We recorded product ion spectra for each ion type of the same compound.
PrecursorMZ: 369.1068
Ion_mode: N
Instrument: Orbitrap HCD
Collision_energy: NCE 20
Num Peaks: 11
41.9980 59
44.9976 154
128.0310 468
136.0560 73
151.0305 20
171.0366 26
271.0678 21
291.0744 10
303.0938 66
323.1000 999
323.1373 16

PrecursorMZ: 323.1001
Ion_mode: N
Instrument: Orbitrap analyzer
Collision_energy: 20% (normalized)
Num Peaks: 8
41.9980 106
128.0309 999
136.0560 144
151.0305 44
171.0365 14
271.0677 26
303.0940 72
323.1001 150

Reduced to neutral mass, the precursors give 324.1086 from 369.1068 as [M+HCOO]-, 324.1074 from 323.1001 as [M-H]-.
Q: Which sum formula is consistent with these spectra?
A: C16H15F3N2O2
Q: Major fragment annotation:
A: from the [M+HCOO]- precursor, 323.1000 C16H14F3N2O2-, 303.0938 C16H13F2N2O2-, 41.9980 CNO-
Q: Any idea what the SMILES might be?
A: COC(CNC(=O)Nc1c(F)cccc1F)c1cccc(F)c1
